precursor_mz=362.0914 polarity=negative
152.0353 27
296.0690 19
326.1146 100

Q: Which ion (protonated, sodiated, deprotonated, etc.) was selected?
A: [M+Cl]-
Q: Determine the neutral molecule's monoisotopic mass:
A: 327.1219
Q: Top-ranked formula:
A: C17H17N3O4
Q: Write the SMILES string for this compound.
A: COc1cc(NC(=O)c2n[nH]c3ccccc23)cc(OC)c1OC
Q: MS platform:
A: Orbitrap ID-X
Q: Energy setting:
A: NCE 15/20/60 merged
